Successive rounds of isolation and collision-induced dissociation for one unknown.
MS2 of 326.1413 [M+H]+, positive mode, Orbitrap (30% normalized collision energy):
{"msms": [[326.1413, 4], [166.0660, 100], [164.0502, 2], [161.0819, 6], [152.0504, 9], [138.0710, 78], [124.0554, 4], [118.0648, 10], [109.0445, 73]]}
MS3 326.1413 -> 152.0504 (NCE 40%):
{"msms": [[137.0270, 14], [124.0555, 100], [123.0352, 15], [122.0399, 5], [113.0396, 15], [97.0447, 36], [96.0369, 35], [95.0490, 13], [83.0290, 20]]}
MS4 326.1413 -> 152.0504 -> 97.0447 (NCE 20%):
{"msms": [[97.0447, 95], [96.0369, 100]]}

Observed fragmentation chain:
C17H17FN5O+ -(C9H10N4)-> C8H7FNO+ -(C2HNO)-> C6H6F+
- MolecularFormula: C17H16FN5O
- Any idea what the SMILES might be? Cc1ccc(-c2nnn(CC(=O)N(C)c3ccc(F)cc3)n2)cc1
